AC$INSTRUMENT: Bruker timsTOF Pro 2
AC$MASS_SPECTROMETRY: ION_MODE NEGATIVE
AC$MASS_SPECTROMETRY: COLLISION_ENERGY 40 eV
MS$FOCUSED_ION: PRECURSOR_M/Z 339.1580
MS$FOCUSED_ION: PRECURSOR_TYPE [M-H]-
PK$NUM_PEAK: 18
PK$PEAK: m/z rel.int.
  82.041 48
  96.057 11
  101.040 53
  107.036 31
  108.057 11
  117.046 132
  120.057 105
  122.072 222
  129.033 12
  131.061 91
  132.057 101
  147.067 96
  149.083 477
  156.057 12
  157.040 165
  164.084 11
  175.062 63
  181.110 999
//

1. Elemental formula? C17H20N6O2
2. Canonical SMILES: n1(CC(=O)N2CC(OC)CC2c2nc(C)n[nH]2)cc2ccccc2n1
